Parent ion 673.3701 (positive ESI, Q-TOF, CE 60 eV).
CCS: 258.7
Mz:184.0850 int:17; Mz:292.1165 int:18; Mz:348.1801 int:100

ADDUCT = [2M+Na]+
FORMULA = C18H23N5O
FRAGMENTS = 348.1801 C18H23N5NaO+; 292.1165 C14H15N5NaO+; 184.0850 C9H11N3Na+
SMILES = N(CCC#N)(Cc1ccccn1)C(=O)c1cc(C)n(C(C)(C)C)n1
